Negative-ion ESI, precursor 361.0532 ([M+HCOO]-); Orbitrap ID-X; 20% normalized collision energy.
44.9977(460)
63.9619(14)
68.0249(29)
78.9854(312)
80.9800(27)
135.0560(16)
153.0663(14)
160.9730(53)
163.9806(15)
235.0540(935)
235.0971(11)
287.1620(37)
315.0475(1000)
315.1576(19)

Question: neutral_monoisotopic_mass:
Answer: 316.0551
Question: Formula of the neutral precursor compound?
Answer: C12H16N2O4S2
Question: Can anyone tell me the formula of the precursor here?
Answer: C13H17N2O6S2-
Question: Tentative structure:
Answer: CS(=O)(=O)c1cc(C(=O)NCC(=O)N2CCCC2)cs1
Question: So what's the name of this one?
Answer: 5-methanesulfonyl-N-[2-oxo-2-(pyrrolidin-1-yl)ethyl]thiophene-3-carboxamide
